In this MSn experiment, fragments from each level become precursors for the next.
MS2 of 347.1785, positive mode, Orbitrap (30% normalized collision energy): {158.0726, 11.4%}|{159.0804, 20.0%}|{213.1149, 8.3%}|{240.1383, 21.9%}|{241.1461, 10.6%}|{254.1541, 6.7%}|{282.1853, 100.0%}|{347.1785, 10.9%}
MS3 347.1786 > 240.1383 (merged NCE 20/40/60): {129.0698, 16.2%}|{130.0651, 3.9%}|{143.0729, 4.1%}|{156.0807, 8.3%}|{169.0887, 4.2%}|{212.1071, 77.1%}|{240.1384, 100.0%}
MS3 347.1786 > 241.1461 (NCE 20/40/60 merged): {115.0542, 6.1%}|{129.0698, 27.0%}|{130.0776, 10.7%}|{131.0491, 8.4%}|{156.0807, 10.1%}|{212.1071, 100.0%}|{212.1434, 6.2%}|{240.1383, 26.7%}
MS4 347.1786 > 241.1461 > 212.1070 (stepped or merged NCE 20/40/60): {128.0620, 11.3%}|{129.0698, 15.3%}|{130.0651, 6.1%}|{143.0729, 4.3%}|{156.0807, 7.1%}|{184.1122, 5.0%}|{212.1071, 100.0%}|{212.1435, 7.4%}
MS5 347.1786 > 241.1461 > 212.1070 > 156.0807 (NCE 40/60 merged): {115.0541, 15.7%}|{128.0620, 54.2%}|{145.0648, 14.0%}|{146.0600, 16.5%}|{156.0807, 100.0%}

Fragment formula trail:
C19H27N2O2S+ -(C3H9NOS)-> C16H18NO+
C19H27N2O2S+ -(C3H8NOS)-> C16H19NO+ -(C2H5)-> C14H14NO+ -(C3H4O)-> C11H10N+
1. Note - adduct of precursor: [M+H]+
2. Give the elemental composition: C19H26N2O2S
3. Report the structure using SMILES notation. N=S1(=O)CCCC2(CCCN2C(=O)c2cccc(C3CCC3)c2)C1
